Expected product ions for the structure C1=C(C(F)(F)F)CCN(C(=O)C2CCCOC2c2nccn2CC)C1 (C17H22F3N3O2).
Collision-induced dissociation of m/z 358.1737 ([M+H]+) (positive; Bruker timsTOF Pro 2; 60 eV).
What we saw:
strong (>30%): 111.0444 [C6H7O2+] 123.0559 133.0766 135.0921 [C8H11N2+] 207.1136 [C11H15N2O2+] 107.0608 [C6H7N2+] 161.1081 134.0832 [C8H10N2+] 115.0360 179.0821 [C9H11N2O2+] 109.0763 [C6H9N2+] 81.0449 [C4H5N2+] 151.0871 [C8H11N2O+]
medium (5-30%): 95.0261 163.0868 [C9H11N2O+] 119.0607 [C7H7N2+] 147.0920 [C9H11N2+] 82.0523 [C4H6N2+] 121.0765 [C7H9N2+] 83.0492 [C5H7O+]
Ion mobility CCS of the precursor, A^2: 177.8
